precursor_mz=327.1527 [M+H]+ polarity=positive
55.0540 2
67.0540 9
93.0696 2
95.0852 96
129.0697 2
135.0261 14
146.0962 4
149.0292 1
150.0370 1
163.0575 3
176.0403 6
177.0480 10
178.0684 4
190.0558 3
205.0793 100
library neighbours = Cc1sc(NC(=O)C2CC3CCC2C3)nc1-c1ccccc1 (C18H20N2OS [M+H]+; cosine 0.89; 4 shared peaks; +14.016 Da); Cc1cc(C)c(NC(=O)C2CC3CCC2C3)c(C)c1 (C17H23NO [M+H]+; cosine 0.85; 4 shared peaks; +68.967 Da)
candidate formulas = C13H21F3N2O4 (+0.3 ppm), C19H22N2OS (+0.4 ppm), C9H20F2N8OS (+1.7 ppm), C13H25Cl2FN4 (+4.3 ppm); 19 CHNOPSFCl formulas within 5 ppm
formula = C19H22N2OS
fragments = 205.0793 C11H13N2S+; 177.0480 C9H9N2S+; 95.0852 C7H11+
name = N-[4-(4-ethylphenyl)-1,3-thiazol-2-yl]bicyclo[2.2.1]heptane-2-carboxamide
smiles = CCc1ccc(-c2csc(NC(=O)C3CC4CCC3C4)n2)cc1
instrument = Orbitrap ID-X
collision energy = NCE 60
